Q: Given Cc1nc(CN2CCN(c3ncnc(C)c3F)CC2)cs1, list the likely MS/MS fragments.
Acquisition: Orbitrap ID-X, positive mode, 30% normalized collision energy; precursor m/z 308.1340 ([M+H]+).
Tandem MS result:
n,Peak m/z,Rel. Int.
1,70.9950,5
2,112.0215,100
3,154.0775,53
4,195.1042,6
5,308.1346,47
